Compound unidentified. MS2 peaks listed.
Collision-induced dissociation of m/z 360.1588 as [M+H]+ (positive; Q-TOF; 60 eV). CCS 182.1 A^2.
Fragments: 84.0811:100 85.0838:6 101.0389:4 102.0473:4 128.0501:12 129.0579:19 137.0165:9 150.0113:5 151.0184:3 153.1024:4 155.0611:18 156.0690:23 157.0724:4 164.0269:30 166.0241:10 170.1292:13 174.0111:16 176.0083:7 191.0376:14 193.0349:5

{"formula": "C18H22ClN5O", "smiles": "O=C1NCCN1C1CCCN(Cc2c[nH]nc2-c2cccc(Cl)c2)C1", "name": "1-(1-{[3-(3-chlorophenyl)-1H-pyrazol-4-yl]methyl}piperidin-3-yl)imidazolidin-2-one"}
